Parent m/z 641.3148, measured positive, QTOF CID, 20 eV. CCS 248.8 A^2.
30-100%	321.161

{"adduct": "[2M+H]+", "formula": "C17H21FN2O3", "fragments": "321.161 C17H22FN2O3+"}
